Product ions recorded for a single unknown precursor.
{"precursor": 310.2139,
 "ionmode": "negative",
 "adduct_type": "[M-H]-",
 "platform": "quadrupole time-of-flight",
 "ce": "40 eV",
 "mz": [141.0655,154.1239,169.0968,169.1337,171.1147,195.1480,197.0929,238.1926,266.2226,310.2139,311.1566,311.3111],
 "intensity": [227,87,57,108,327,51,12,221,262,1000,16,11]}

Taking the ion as [M-H]-, the neutral mass is 310.2139 + 1.0073 = 311.2212 Da.
A 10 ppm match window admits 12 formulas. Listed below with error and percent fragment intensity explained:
C16H29N3O3 +0.9 ppm, 98%
C9H29N9OS -1.3 ppm, 59%
C10H30N7O2P +4.2 ppm, 94%
C9H26FN9O2 +5.9 ppm, 77%
The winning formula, C16H29N3O3, shows a +0.9 ppm deviation and RDBE 4.
Fragment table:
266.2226 C15H28N3O-, loss of carbon dioxide (CO2)
238.1926 C13H24N3O-, loss of C3H4O2
195.1480 C11H19N2O-, loss of C5H9NO2
171.1147 C8H15N2O2-, loss of C8H13NO
169.1337 C9H17N2O-, loss of C7H11NO2
169.0968 C8H13N2O2-, loss of C8H15NO
154.1239 C9H16NO-, loss of C7H12N2O2
141.0655 C6H9N2O2-, loss of C10H19NO
Conclusion: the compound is CC1CCCC(NC(=O)CN2CCN(C(C)C(=O)O)CC2)C1, formula C16H29N3O3.
